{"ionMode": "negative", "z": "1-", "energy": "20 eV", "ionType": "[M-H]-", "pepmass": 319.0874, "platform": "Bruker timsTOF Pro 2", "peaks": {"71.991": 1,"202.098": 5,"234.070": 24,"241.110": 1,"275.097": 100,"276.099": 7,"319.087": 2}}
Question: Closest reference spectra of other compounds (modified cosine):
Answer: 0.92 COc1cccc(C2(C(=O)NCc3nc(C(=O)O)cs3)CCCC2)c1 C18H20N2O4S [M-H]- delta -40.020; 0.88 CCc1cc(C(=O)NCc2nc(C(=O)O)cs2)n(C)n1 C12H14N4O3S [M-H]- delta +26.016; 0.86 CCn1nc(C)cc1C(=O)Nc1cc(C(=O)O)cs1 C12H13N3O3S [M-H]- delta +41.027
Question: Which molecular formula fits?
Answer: C14H16N4O3S
Question: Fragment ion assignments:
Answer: 275.097 C13H15N4OS-
Question: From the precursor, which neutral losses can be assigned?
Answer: CO2 (carbon dioxide) to 275.097
Question: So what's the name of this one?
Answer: 2-{[(1-cyclopentyl-1H-pyrazol-5-yl)formamido]methyl}-1,3-thiazole-4-carboxylic acid
Question: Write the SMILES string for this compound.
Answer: O=C(O)c1csc(CNC(=O)c2ccnn2C2CCCC2)n1
